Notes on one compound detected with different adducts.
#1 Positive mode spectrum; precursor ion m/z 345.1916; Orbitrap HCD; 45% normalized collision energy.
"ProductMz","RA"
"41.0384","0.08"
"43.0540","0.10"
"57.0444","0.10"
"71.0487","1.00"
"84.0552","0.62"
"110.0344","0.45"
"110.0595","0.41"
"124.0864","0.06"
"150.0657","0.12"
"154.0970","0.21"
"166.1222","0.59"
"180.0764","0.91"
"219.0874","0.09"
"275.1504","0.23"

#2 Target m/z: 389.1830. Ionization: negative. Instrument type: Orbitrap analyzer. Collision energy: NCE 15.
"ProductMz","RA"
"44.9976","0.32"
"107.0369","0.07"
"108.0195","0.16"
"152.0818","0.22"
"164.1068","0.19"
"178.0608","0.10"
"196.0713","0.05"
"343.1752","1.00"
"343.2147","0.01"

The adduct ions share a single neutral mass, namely 344.1843 from 345.1916 as [M+H]+, 344.1848 from 389.1830 as [M+HCOO]-.
Formula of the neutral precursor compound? C18H24N4O3
Give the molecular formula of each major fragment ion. from the [M+H]+ precursor, 180.0764 C8H10N3O2+, 166.1222 C10H16NO+, 110.0344 C4H4N3O+, 84.0552 C3H6N3+, 71.0487 C4H7O+
Q: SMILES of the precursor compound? c1(OCCCC)ccc(NC(=O)Nc2cnn(C3CCOC3)c2)cc1
